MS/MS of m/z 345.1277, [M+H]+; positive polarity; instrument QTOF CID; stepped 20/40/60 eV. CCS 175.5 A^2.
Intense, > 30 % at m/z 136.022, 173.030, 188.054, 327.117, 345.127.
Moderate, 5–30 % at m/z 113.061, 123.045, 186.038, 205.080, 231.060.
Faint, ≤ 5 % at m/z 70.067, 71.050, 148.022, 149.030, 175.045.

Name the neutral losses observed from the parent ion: H2O (water) to 327.117. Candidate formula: C18H20N2O3S. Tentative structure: C1CCC(c2nc3ccccc3s2)N1C(=O)CC1(CC(=O)O)CC1.
